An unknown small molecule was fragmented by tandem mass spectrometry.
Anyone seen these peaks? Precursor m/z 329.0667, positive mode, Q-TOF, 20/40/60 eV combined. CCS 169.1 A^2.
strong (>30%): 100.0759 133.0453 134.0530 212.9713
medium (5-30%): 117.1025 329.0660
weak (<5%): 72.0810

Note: [M+H]+ assumed; M = 329.0667 - 1.0073 = 328.0594 Da.
The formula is C14H18BrFN2O (+2.3 ppm, RDBE 6).
So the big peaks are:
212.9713 C9H7BrF+, loss of C5H12N2O
134.0530 C9H7F+, loss of C5H12BrN2O
133.0453 C9H6F+, loss of C5H13BrN2O
117.1025 C5H13N2O+, loss of C9H6BrF
100.0759 C5H10NO+, loss of C9H9BrFN
Here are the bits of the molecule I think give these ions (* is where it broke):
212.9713 *C1CCc2c(F)cc(Br)cc21
134.0530 *c1cc(F)c2c(c1)C(*)CC2
133.0453 *c1cc(F)c2c(c1)C(*)CC2
117.1025 *NCC(C)(C)C(N)=O
Annotation: CC(C)(CNC1CCc2c(F)cc(Br)cc21)C(N)=O, C14H18BrFN2O
